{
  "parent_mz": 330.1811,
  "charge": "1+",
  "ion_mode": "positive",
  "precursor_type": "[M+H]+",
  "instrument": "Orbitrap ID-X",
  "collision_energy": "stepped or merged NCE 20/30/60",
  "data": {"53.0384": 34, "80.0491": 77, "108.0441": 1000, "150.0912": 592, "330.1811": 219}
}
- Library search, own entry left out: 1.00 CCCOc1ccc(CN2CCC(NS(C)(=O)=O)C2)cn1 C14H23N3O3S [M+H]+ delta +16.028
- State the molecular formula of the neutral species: C18H23N3O3
- What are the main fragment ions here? 150.0912 C9H12NO+, 108.0441 C6H6NO+, 80.0491 C5H6N+, 53.0384 C4H5+
- Detected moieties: amide, tertiary amine, pyridine, pyrrolidine, furan
- Please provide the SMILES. CCCOc1ccc(CN2CCC(NC(=O)c3ccoc3)C2)cn1
- Putative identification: N-{1-[(6-PROPOXYPYRIDIN-3-YL)METHYL]PYRROLIDIN-3-YL}FURAN-3-CARBOXAMIDE
